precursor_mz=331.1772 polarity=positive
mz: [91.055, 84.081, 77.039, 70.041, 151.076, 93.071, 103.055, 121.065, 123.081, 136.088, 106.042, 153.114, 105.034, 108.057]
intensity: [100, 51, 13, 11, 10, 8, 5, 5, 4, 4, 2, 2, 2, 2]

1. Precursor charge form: [M+H]+
2. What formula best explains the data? C17H22N4O3
3. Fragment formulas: 151.076 C9H11O2+, 91.055 C7H7+, 84.081 C5H10N+, 77.039 C6H5+, 70.041 C2H4N3+
4. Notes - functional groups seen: amide, methoxy, benzene ring, piperidine
5. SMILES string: COc1cccc(OC)c1CC(=O)N1CCCCC1c1nc[nH]n1
6. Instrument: Bruker timsTOF Pro 2
7. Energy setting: 60 eV
8. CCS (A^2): 174.1
